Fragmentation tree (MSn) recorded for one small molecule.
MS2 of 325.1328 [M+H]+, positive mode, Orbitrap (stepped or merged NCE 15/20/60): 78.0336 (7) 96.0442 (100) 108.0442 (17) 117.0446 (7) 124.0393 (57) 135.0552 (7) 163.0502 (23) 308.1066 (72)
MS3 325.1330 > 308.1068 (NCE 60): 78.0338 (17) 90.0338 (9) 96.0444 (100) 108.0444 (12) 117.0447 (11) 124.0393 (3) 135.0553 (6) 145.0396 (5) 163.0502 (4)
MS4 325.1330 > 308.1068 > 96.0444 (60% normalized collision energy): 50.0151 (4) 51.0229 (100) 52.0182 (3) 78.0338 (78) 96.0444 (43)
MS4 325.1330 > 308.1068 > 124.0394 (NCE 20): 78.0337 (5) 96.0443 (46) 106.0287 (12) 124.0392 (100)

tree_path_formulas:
C14H21N4O3S+ -(H3N)-> C14H18N3O3S+
formula: C14H20N4O3S
smiles: CC(C)CCN(C)C(=O)c1nc(S(N)(=O)=O)c2ccccn12
